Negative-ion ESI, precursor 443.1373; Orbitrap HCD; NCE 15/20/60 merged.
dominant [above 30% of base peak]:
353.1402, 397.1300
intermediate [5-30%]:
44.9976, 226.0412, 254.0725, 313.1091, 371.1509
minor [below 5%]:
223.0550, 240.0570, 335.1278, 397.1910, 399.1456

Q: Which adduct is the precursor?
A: [M+HCOO]-
Q: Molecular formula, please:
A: C20H19FN4O4
Q: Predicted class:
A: Quinoline carboxylic acids
Q: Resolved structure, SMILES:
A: N#Cc1c(N2CC3NCCOC3C2)c(F)cc2c(=O)c(C(=O)O)cn(C3CC3)c12
Q: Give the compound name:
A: Finafloxacin
